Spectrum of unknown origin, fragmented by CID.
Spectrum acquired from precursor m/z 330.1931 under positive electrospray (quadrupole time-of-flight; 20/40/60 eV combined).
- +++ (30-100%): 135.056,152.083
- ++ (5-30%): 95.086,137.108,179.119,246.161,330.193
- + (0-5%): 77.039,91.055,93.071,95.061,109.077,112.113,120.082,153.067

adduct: [M+H]+
neutral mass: 329.1852
precursor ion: C17H24N5O2+
fragments: 152.083 C7H10N3O+; 137.108 C8H13N2+; 135.056 C7H7N2O+
formula: C17H23N5O2
rdbe: 9
groups: amide, pyrazole
smiles: Cc1nc(C2(NC(=O)c3n[nH]c4c3CCC4)CCCCCC2)no1
